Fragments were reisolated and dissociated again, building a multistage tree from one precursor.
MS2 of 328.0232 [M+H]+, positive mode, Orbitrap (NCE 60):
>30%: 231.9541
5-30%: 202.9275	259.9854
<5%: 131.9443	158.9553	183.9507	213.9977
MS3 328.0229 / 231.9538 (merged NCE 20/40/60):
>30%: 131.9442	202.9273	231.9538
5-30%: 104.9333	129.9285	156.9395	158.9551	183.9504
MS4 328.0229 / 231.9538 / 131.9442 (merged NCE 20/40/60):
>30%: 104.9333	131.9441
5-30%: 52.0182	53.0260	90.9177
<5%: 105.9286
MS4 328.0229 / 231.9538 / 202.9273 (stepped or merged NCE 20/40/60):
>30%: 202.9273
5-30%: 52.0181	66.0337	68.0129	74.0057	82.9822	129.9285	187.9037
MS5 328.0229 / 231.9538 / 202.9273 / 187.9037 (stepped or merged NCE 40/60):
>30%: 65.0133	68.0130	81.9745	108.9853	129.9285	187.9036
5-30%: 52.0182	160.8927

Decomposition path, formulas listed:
C11H15BrN5S+, minus C5H8N2 gives C6H7BrN3S+, minus CH3N gives C5H4BrN2S+, minus CH3 gives C4HBrN2S+
1. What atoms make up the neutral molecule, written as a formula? C11H14BrN5S
2. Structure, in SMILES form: CSc1ncc(Br)c(NCCCn2ccnc2)n1
